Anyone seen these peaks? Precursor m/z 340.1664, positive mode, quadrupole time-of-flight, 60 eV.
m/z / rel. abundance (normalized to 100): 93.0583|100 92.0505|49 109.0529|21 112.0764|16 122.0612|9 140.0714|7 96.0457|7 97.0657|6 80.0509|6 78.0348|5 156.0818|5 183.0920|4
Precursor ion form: [M+H]+. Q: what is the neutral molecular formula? C19H21N3O3. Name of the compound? 3-(5-oxopyrrolidin-2-yl)-N-{3-[(pyridin-2-yl)methoxy]phenyl}propanamide. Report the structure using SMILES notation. O=C(CCC1CCC(=O)N1)Nc1cccc(OCc2ccccn2)c1.
